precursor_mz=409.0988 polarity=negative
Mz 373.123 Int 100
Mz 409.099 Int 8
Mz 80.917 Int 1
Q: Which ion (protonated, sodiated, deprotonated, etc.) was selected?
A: [M+Cl]-
Q: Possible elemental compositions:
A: C19H22N2O4S (-1.7 ppm), C19H25ClF2OS (+3.0 ppm), C11H21ClF2N6O4 (+3.5 ppm), C23H14N6 (+3.8 ppm), C13H28Cl2N4O2S (-4.3 ppm); 61 CHNOPSFCl formulas within 5 ppm
Q: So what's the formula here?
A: C19H22N2O4S
Q: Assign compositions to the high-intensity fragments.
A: 373.123 C19H21N2O4S-
Q: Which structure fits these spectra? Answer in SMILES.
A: O=C(Cc1ccccc1)Nc1ccc(S(=O)(=O)NCC2CCCO2)cc1
Q: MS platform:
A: Orbitrap ID-X
Q: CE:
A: NCE 15%
